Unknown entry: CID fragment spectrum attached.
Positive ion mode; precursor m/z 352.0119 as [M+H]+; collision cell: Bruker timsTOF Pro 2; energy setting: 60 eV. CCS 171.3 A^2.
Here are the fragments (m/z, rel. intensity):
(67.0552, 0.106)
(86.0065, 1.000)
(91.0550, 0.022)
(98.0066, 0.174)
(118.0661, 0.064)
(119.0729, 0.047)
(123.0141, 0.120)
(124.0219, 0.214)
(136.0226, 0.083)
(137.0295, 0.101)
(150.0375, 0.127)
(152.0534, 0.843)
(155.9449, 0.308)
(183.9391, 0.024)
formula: C14H14BrN3OS
smiles: O=C(NC1(c2nccs2)CCCC1)c1ccc(Br)cn1
